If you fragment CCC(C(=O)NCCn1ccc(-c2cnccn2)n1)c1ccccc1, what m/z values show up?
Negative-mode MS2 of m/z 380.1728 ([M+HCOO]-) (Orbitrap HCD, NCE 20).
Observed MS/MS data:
334.167=21[C19H20N5O-] 145.051=12[C7H5N4-] 44.998=100
